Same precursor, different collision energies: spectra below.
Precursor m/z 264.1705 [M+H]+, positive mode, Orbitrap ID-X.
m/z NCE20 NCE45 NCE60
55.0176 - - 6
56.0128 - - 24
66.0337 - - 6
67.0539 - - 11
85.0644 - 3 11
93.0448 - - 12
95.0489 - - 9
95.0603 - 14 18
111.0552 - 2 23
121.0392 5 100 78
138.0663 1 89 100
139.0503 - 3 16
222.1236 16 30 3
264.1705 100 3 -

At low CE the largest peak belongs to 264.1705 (C14H22N3O2+); by high CE, 138.0663 (C6H8N3O+) is largest.
Main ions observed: 222.1236 C11H16N3O2+; 138.0663 C6H8N3O+; 121.0392 C6H5N2O+; 95.0603 C5H7N2+; 93.0448 C5H5N2+; 85.0644 C5H9O+; 67.0539 C5H7+. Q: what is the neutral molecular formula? C14H21N3O2. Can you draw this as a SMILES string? CC(C)Nc1ccc(C(=O)NC2(C)CCOC2)cn1.
